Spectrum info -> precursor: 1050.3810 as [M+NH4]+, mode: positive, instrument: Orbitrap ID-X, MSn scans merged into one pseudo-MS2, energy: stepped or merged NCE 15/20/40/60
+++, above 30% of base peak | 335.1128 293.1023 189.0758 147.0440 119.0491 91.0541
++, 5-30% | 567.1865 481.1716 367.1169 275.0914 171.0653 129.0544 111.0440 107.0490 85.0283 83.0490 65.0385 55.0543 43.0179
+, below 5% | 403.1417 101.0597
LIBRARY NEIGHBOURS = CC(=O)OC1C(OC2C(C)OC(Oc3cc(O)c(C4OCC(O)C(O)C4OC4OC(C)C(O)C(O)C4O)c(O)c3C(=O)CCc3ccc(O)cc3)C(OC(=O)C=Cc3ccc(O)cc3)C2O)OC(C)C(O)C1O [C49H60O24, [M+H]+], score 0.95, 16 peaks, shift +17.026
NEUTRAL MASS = 1032.3475
FORMULA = C49H60O24
PRECURSOR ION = C49H64NO24+
DIAGNOSTIC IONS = 147.0440 = coumaroyl acylium, 107.0490 = hydroxybenzyl, 91.0541 = benzyl/tropylium
CLASS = Organic oxygen compounds > Organooxygen compounds > Carbohydrates and carbohydrate conjugates
SMILES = CC(=O)OC1C(C)OC(OC2C(C)OC(OC3C(C)OC(c4c(O)cc(OC5OC(CO)C(O)C5O)c(C(=O)CCc5ccc(O)cc5)c4O)C(O)C3O)C(O)C2OC(=O)C=Cc2ccc(O)cc2)C(O)C1O
